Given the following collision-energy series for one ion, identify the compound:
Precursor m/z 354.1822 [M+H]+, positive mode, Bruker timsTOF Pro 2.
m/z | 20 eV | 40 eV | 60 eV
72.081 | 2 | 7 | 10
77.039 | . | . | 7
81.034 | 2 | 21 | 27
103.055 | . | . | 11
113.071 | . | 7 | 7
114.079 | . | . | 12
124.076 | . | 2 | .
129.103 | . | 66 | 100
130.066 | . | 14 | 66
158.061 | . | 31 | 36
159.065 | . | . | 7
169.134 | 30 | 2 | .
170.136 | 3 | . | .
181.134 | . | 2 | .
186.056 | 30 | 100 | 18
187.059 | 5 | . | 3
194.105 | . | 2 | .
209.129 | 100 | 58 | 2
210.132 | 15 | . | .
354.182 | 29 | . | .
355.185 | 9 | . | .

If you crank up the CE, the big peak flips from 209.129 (C11H17N2O2+) to 129.103 (C6H13N2O+).
Fragments: 209.129 C11H17N2O2+; 186.056 C11H8NO2+; 169.134 C9H17N2O+; 158.061 C10H8NO+; 130.066 C9H8N+; 129.103 C6H13N2O+; 114.079 C5H10N2O+; 81.034 C5H5O+
Formula: C20H23N3O3
Smiles: c1coc(CN(CCN(C)C)C(=O)Cn2ccc(=O)c3ccccc32)c1
Name: N-[2-(dimethylamino)ethyl]-N-[(furan-2-yl)methyl]-2-(4-oxo-1,4-dihydroquinolin-1-yl)acetamide
